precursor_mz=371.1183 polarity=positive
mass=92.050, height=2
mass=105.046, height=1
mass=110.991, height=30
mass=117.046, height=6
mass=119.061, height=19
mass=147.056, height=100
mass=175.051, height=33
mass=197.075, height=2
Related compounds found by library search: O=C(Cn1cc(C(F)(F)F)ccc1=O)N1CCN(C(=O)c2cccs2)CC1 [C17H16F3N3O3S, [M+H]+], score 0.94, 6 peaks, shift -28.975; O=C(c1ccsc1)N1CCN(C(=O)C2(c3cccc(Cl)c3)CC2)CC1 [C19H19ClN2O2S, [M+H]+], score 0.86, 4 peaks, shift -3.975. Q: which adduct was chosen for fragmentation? [M+H]+. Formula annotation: C18H18N4O3S. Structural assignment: N1(C(=O)c2cccs2)CCN(C(=O)Cn2ccc(C)c(C#N)c2=O)CC1. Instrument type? Bruker timsTOF Pro 2. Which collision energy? 40 eV.
